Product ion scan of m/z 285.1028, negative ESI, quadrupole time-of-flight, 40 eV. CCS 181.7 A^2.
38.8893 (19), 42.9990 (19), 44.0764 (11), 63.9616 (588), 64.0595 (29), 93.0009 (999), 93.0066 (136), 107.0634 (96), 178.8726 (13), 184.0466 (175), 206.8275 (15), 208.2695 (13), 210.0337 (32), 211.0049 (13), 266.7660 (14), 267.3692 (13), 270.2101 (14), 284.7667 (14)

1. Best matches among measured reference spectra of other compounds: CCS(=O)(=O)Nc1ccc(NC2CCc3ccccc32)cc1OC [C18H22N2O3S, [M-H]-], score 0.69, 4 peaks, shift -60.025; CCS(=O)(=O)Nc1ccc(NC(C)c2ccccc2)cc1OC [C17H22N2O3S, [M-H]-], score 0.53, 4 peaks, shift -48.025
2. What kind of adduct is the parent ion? [M-H]-
3. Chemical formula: C11H18N4O3S
4. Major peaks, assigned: 93.0009 C2H5O2S-, 63.9616 O2S-
5. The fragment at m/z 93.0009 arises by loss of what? C9H12N4O
6. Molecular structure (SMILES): CCS(=O)(=O)NCC(=O)N1CCCC1c1ccn[nH]1
7. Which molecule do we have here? N-{2-oxo-2-[2-(1H-pyrazol-5-yl)pyrrolidin-1-yl]ethyl}ethane-1-sulfonamide
